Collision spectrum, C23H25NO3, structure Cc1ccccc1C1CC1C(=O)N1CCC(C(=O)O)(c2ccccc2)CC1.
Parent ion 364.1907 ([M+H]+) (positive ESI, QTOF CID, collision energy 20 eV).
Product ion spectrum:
+ (up to 5%) | 131.0864 [C10H11+], 141.0708 [C11H9+], 144.0576 [C10H8O+]
++ (5 to 30%) | 160.1128 [C11H14N+], 188.1074 [C12H14NO+], 204.1024 [C12H14NO2+], 232.0974 [C13H14NO3+]
+++ (over 30%) | 159.0812 [C11H11O+], 206.1183 [C12H16NO2+], 318.1864 [C22H24NO+], 364.1912 [C23H26NO3+]
